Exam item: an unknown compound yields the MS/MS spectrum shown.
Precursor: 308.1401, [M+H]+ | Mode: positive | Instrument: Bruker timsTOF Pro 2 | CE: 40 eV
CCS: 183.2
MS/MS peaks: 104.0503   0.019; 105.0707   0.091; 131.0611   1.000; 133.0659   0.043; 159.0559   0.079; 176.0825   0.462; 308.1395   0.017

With [M+H]+ as the ion type, we get M = 308.1401 - 1.0073 = 307.1328.
30 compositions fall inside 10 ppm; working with C18H17N3O2 (+2.4 ppm; RDBE 12).
Which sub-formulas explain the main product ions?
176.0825 C9H10N3O+, loss of C9H8O
159.0559 C9H7N2O+, loss of C9H11NO
133.0659 C9H9O+, loss of C9H9N3O
131.0611 C8H7N2+, loss of C10H11NO2
105.0707 C8H9+, loss of C10H9N3O2
Bond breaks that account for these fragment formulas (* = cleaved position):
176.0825 *NC(=O)Cc1c[nH]c2ncccc12
159.0559 *C(=O)Cc1c[nH]c2ncccc12
133.0659 *C1c2ccccc2OC1C
131.0611 *Cc1c[nH]c2ncccc12
Pretty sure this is N-(2-methyl-2,3-dihydro-1-benzofuran-3-yl)-2-{1H-pyrrolo[2,3-b]pyridin-3-yl}acetamide, C18H17N3O2, SMILES CC1Oc2ccccc2C1NC(=O)Cc1c[nH]c2ncccc12.
